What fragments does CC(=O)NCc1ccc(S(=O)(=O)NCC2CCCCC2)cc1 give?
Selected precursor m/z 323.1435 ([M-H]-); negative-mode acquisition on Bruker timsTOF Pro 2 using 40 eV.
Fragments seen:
strong (>30%): 148.0767 168.0120 212.0387 323.1440
medium (5-30%): 63.9629 64.9705 176.0759 211.0318 252.1067
weak (<5%): 91.9833 120.0450 139.9942 158.0630 227.0512 252.1036
Ion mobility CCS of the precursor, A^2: 188.2
